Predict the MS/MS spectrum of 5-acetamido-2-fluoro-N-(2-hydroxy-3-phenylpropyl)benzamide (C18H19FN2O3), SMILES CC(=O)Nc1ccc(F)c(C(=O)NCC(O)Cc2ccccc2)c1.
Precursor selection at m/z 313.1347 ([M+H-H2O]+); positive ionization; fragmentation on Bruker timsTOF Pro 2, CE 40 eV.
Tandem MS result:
<mzs>83.0297 91.0550 110.0404 111.0244 115.0541 117.0702 138.0357 139.0214 152.0505 180.0463</mzs>
<intensities>0.03 0.06 0.13 0.07 0.17 0.52 0.07 0.02 0.08 1.00</intensities>
<annotation>"" "" "C6H5FN+" "" "C9H7+" "C9H9+" "C7H5FNO+" "" "C8H7FNO+" "C9H7FNO2+"</annotation>
CCS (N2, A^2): 169.5
